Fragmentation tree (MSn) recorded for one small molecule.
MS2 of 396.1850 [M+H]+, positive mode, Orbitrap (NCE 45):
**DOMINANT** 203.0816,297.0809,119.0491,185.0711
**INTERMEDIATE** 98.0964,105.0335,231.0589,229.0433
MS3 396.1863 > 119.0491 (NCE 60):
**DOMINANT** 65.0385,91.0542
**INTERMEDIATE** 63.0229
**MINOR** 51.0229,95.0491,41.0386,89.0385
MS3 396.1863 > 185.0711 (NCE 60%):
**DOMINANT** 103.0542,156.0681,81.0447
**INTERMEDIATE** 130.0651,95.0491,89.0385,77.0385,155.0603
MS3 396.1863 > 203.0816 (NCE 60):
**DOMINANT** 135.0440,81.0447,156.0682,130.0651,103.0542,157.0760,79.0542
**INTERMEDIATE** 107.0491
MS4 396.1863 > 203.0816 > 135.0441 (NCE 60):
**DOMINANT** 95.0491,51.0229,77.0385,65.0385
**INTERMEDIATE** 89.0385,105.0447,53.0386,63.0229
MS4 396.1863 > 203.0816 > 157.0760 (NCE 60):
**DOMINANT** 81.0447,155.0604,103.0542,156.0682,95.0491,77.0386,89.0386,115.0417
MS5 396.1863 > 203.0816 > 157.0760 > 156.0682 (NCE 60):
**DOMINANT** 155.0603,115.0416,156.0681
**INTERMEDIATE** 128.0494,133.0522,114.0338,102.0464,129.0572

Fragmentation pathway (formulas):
C21H26N5OS+ -(C13H19N5S)-> C8H7O+
C21H26N5OS+ -(C10H17N3S)-> C11H9N2O+
Best-fit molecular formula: C21H25N5OS
Translate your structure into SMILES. CC1CCCN(Cc2csc(NC(=O)c3cccc(Cn4ccnc4)c3)n2)C1
